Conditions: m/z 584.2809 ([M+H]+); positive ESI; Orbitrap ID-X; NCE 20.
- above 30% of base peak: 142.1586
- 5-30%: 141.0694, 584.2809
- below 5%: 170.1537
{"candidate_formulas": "C33H43Cl2N3O2 (+0.7 ppm), C22H41ClF2N9O3P (+1.7 ppm), C22H40F6N5O4P (+2.4 ppm), C26H44F2NO9P (+2.5 ppm), C31H41N3O6S (+3.5 ppm); 195 CHNOPSFCl formulas within 5 ppm", "formula": "C33H43Cl2N3O2", "fragments": "142.1586 C9H20N+, 141.0694 C11H9+", "groups": "amide; tertiary amine; benzene ring; piperazine; aryl chloride", "smiles": "CC(C)CN(CC(=O)N1CCN(CC(OCc2ccc3ccccc3c2)c2ccc(Cl)cc2Cl)CC1)CC(C)C"}
